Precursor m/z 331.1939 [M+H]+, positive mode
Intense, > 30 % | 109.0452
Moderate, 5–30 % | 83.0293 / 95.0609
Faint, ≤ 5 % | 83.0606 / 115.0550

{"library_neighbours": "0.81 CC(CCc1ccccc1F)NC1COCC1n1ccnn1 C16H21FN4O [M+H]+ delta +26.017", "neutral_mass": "330.1856", "formula": "C18H23FN4O", "diagnostic_ions": "109.0452 = fluorobenzyl", "smiles": "CN(Cc1cnn(C)c1)C(=O)NC(c1ccc(F)cc1)C1CCC1", "instrument": "Bruker timsTOF Pro 2", "collision_energy": "60 eV", "ccs": "177.9"}
